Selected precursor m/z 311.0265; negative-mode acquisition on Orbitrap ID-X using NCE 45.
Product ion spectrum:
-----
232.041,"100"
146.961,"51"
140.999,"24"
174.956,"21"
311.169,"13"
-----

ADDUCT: [M-H]-
CANDIDATE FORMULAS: C13H13ClN2O3S (+0.8 ppm), C20H9O2P (-0.8 ppm), C7H16F3N2O2PS2 (-1.6 ppm), C9H17ClF3O2PS (+3.3 ppm); 51 CHNOPSFCl formulas within 5 ppm
FORMULA: C13H13ClN2O3S
SMILES: COc1cc(S(=O)(=O)Nc2cccc(C)n2)ccc1Cl
